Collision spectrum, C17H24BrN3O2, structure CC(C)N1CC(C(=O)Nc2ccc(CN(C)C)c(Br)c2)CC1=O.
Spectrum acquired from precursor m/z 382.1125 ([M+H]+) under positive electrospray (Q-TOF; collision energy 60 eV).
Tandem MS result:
237.986=2
183.976=100
105.058=12
104.050=5
84.046=10
CCS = 180.9
